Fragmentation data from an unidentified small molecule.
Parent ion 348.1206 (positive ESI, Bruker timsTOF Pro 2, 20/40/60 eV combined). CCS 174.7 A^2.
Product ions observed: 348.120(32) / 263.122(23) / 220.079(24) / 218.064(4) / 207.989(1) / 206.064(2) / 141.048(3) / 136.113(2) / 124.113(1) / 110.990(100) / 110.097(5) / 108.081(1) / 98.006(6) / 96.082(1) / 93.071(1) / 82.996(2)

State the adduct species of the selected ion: [M+H]+. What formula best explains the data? C17H21N3OS2. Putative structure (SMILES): CN(Cc1nccs1)C1CC12CCN(C(=O)c1cccs1)CC2.
